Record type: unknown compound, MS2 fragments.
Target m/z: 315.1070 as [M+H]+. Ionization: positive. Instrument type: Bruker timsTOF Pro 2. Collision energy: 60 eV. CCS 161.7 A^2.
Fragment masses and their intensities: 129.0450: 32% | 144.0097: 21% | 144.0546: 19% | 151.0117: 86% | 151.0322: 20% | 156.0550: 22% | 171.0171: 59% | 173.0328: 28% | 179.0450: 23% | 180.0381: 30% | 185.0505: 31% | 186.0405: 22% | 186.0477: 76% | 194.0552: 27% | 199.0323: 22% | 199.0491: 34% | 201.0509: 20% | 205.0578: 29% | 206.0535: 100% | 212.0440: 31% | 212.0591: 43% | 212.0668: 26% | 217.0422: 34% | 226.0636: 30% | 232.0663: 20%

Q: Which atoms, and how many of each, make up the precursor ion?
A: C13H14F3N4O2+
Q: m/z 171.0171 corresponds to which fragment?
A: C7H2F3N2+
Q: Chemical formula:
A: C13H13F3N4O2
Q: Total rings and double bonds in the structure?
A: 8
Q: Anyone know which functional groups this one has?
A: amide; aniline nitrogen; nitrile; pyridine; morpholine; trifluoromethyl
Q: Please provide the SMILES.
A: CC1OCCN(c2nc(C(F)(F)F)ccc2C#N)C1C(N)=O
